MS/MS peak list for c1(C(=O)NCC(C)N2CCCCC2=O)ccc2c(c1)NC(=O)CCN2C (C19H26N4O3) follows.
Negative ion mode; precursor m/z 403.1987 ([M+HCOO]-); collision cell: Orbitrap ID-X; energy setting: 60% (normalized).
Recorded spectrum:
# mass  height  Annotation
44.9977  1.000
98.0606  0.145  C5H8NO-
175.0870  0.102  C10H11N2O-
315.1460  0.031  C16H19N4O3-
133.0400  0.026
216.0771  0.025  C11H10N3O2-
